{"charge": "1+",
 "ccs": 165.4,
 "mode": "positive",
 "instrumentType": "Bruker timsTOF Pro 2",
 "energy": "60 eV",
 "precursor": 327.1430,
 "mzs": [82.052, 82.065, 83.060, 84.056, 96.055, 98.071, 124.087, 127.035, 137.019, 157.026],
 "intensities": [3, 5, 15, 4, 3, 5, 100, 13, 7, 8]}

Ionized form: [M+H]+. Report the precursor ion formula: C15H18F3N4O+. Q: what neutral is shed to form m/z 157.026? C7H14N4O. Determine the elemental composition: C15H17F3N4O. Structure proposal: Cn1c(CNC(CO)c2cc(F)c(F)c(F)c2)nnc1C1CC1.
